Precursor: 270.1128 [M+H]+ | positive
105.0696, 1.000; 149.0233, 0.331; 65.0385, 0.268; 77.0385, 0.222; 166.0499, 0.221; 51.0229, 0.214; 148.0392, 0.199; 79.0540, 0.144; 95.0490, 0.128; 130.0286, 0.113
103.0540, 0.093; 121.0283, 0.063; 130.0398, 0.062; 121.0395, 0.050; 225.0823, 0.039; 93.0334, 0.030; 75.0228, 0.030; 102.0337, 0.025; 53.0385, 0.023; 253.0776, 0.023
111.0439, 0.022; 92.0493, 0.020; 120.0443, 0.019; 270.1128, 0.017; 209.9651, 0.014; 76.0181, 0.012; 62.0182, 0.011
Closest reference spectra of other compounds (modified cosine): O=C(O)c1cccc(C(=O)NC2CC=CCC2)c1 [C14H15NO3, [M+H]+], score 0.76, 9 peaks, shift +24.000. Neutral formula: C16H15NO3. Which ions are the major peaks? 166.0499 C8H8NO3+, 149.0233 C8H5O3+, 148.0392 C8H6NO2+, 130.0286 C8H4NO+, 105.0696 C8H9+, 95.0490 C6H7O+, 79.0540 C6H7+, 77.0385 C6H5+. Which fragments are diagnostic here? 77.0385 = phenyl. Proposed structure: CC(NC(=O)c1ccccc1C(=O)O)c1ccccc1. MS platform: Orbitrap ID-X, MSn scans merged into one pseudo-MS2. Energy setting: merged NCE 15/20/40/60.
